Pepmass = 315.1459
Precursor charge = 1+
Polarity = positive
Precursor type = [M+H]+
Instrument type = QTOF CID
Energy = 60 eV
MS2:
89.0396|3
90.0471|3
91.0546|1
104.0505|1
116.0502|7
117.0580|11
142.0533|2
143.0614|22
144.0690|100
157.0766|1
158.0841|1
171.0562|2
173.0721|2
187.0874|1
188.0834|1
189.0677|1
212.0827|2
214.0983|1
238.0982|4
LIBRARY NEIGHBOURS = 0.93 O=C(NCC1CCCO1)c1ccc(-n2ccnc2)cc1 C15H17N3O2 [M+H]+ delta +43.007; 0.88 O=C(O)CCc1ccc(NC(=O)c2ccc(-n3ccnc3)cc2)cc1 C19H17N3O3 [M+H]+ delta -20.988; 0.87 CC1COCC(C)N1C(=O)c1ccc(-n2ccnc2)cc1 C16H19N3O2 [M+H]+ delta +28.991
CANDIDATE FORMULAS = C16H18N4O3 (+2.3 ppm), C16H26O2S2 (+3.8 ppm), C8H23ClN8OS (-5.7 ppm), C13H24F2O4S (+7.3 ppm), C13H28ClO4P (-8.8 ppm); 41 CHNOPSFCl formulas within 10 ppm
FORMULA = C16H18N4O3
PRECURSOR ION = C16H19N4O3+
FRAGMENTS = 238.0982 C14H12N3O+; 144.0690 C9H8N2+; 143.0614 C9H7N2+; 117.0580 C8H7N+; 116.0502 C8H6N+; 89.0396 C7H5+
SMILES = COC1CC(C(N)=O)N(C(=O)c2ccc(-n3ccnc3)cc2)C1
